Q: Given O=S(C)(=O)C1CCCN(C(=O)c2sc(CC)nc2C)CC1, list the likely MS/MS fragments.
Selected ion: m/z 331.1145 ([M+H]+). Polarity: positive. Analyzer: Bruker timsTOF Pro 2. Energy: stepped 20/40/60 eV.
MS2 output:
[
98.0966; 13,
126.0374; 15,
127.0451; 22,
141.0609; 19,
154.0324; 27,
154.0688; 7,
251.1215; 28,
331.1151; 100
]
Collision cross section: 173.9
